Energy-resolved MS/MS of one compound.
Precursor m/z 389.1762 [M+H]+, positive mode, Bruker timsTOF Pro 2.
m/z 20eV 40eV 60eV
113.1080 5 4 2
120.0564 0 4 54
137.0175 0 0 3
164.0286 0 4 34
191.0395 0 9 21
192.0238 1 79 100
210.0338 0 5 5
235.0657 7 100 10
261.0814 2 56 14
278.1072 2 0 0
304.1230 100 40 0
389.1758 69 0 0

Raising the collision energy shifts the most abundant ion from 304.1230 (C14H18N5OS+) to 192.0238 (C8H6N3OS+).
1. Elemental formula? C18H24N6O2S
2. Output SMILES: CC(C(=O)NC1CC1)N1CCN(C(=O)c2csc(-c3cnn(C)c3)n2)CC1
3. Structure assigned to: N-cyclopropyl-2-{4-[2-(1-methyl-1H-pyrazol-4-yl)-1,3-thiazole-4-carbonyl]piperazin-1-yl}propanamide
